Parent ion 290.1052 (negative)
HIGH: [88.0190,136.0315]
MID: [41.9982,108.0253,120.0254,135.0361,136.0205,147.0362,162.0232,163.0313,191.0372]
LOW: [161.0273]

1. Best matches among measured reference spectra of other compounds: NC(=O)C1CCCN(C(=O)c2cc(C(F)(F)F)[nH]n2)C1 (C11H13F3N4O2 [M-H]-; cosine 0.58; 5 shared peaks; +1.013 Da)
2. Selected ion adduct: [M-H]-
3. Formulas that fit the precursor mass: C8H15ClFN9 (+0.6 ppm), C16H13N5O (+1.6 ppm), C8H14F5N5O (+2.1 ppm), C13H14FN5O2 (-2.3 ppm), C16H21NS2 (+3.2 ppm); 14 CHNOPSFCl formulas within 5 ppm
4. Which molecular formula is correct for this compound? C13H14FN5O2
5. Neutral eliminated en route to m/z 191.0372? C5H9NO
6. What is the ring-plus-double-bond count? 9
7. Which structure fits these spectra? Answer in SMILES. O=C(NCC(=O)N1CCCC1)c1cc(F)cc2n[nH]nc12
8. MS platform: Orbitrap ID-X
9. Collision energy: NCE 60%
